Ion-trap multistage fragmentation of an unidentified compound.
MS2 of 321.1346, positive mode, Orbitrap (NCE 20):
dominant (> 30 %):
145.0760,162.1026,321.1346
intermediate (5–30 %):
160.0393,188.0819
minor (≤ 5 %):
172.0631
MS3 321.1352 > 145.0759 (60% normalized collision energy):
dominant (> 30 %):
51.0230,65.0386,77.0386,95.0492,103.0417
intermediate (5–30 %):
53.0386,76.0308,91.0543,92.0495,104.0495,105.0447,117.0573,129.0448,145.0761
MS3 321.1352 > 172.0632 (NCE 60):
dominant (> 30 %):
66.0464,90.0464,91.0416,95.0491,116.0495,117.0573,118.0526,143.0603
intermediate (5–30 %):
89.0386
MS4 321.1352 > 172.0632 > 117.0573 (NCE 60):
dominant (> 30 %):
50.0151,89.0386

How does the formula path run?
C18H17N4O2+ -(C9H8N2O2)-> C9H9N2+
C18H17N4O2+ -(C8H9N2O)-> C10H8N2O+ -(C2HNO)-> C8H7N+
Question: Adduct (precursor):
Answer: [M+H]+
Question: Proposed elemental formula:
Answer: C18H16N4O2
Question: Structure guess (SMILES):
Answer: C(NC(=O)Cc1noc2ccccc12)c1nc2ccccc2n1C
